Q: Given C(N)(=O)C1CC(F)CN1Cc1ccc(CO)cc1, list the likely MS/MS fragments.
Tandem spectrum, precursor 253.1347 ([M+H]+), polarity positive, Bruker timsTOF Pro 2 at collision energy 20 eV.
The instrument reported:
BEGIN PEAKS
77.0388;3 = C6H5+
91.0541;4 = C7H7+
93.0700;13 = C7H9+
121.0650;100 = C8H9O+
208.1129;9 = C12H15FNO+
235.1253;2 = C13H16FN2O+
253.1349;12 = C13H18FN2O2+
END PEAKS
